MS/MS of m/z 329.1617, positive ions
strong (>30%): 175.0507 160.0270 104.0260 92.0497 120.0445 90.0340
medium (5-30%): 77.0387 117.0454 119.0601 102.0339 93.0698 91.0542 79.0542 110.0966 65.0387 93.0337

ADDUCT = [M+H]+
FORMULA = C17H20N4O3
PRECURSOR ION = C17H21N4O3+
SMILES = O=C(NC1CCC(=O)NC1C1CC1)c1n[nH]c2c(OC)cccc12
INSTRUMENT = Bruker timsTOF Pro 2
COLLISION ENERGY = 60 eV
CCS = 184.8
